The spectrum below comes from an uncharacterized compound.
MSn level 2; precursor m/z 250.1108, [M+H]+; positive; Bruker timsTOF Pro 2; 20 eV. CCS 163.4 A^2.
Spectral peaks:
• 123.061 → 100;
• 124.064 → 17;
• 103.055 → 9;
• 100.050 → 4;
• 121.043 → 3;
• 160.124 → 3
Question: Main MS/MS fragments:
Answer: 123.061 C8H8F+; 121.043 C8H6F+
Question: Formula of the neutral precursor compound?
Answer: C11H12FN5O
Question: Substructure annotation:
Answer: amide, benzene ring, aryl fluoride
Question: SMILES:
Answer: CC(NC(=O)Cn1cnnn1)c1ccc(F)cc1
